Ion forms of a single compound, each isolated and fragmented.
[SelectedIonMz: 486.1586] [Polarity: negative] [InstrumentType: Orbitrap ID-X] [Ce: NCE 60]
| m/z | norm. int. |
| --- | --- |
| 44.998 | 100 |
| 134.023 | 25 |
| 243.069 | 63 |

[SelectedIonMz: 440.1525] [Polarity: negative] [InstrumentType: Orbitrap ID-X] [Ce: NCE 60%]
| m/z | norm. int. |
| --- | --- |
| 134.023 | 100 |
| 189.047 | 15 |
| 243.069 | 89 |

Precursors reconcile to 441.1604 from 486.1586 as [M+HCOO]-; 441.1598 from 440.1525 as [M-H]-.
FORMULA: C25H20FN5O2
FRAGMENTS: from the [M+HCOO]- precursor, 243.069 C12H8FN4O-, 134.023 C5H2N4O-
SMILES: O=C(NCCn1ncc2c(=O)n(Cc3ccc(F)cc3)cnc21)c1cccc2ccccc12
